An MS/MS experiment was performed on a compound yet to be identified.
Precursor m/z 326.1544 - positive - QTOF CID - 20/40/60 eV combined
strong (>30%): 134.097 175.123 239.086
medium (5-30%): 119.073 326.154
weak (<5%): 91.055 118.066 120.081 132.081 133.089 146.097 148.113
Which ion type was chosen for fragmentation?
[M+H]+
Determine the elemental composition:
C15H23N3O3S
Identify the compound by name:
4-{[4-(3-methylphenyl)piperazin-1-yl]sulfonyl}morpholine
Elucidated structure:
Cc1cccc(N2CCN(S(=O)(=O)N3CCOCC3)CC2)c1
